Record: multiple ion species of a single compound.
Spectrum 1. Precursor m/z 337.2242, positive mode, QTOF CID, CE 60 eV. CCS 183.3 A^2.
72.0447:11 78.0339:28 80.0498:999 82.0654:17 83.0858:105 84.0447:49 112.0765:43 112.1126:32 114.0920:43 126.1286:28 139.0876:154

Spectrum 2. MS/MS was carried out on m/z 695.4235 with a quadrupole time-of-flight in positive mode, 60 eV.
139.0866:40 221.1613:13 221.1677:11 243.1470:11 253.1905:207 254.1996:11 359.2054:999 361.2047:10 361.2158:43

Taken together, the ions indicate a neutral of 336.2169 from 337.2242 as [M+H]+, 336.2171 from 695.4235 as [2M+Na]+.
Neutral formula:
C17H28N4O3
Key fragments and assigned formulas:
from the [M+H]+ precursor, 139.0876 C7H11N2O+; 114.0920 C6H12NO+; 84.0447 C4H6NO+; 83.0858 C6H11+; 80.0498 C5H6N+
Inferred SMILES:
COC1CC(c2nnc(C)o2)N(CC(=O)N(C)C2CCCCC2)C1
